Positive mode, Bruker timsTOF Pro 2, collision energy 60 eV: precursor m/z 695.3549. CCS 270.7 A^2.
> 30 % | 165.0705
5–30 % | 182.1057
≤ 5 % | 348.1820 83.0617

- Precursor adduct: [2M+H]+
- Provide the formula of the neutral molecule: C20H21N5O
- Annotate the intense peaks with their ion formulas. 348.1820 C20H22N5O+; 165.0705 C13H9+
- Unsaturation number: 13
- Notes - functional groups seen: tertiary amine; benzene ring; piperazine
- Structural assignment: O=c1nc(CN2CCN(C3c4ccccc4-c4ccccc43)CC2)[nH][nH]1
